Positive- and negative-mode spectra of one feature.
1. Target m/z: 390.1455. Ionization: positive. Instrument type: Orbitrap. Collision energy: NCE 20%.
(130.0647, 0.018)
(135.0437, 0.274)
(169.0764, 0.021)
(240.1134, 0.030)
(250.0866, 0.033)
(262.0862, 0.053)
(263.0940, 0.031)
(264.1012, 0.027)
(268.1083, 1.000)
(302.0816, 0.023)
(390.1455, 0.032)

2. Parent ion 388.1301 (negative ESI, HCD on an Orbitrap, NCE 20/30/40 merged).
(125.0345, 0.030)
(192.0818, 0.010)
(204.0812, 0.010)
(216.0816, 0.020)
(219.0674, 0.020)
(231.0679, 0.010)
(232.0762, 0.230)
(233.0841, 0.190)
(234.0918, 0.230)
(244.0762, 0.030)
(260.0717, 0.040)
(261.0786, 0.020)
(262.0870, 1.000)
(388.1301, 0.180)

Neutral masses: 389.1382 from 390.1455 as [M+H]+; 389.1374 from 388.1301 as [M-H]-.
Assigned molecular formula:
C22H19N3O4
Major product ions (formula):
from the [M+H]+ precursor, 268.1083 C15H14N3O2+; 263.0940 C17H13NO2+; 262.0862 C17H12NO2+; 250.0866 C16H12NO2+; 135.0437 C8H7O2+
What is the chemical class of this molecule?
Indoles and derivatives / Pyridoindoles
Proper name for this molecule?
Tadalafil
Tentative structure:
CN1CC(=O)N2C(Cc3c([nH]c4ccccc34)C2c2ccc3c(c2)OCO3)C1=O
